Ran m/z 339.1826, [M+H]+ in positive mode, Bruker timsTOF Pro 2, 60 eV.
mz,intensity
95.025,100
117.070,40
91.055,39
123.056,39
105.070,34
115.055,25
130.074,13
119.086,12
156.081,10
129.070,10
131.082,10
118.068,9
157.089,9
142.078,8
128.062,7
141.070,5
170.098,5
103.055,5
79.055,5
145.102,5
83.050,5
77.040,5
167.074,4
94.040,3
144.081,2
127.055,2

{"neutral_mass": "338.1743", "candidate_formulas": "C17H27N2O3P (-1.8 ppm), C19H22N4O2 (+3.1 ppm), C14H23ClN8 (+5.6 ppm), C18H26O6 (+7.1 ppm), C16H28F2O3S (+7.7 ppm); 36 CHNOPSFCl formulas within 10 ppm", "formula": "C19H22N4O2", "name": "5-(1-ethyl-1H-pyrazol-3-yl)-3-[4-(4-methylphenyl)oxan-4-yl]-1,2,4-oxadiazole", "smiles": "CCn1ccc(-c2nc(C3(c4ccc(C)cc4)CCOCC3)no2)n1"}
